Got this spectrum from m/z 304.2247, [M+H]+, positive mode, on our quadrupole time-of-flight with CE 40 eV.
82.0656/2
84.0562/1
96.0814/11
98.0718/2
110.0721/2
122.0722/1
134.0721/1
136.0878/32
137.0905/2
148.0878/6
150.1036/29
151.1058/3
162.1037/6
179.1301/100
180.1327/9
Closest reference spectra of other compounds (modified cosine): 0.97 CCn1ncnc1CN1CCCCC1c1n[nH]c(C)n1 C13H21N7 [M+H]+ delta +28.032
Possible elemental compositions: C15H25N7 (+0.9 ppm), C12H26FN7O (-2.8 ppm), C14H30ClN5 (-5.1 ppm), C14H29N3O4 (+5.3 ppm), C15H30FN3S (+9.8 ppm); 7 CHNOPSFCl formulas within 10 ppm
Neutral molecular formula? C15H25N7
Structure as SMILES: Cc1nc(C2CCCCN2Cc2ncnn2CC(C)C)n[nH]1
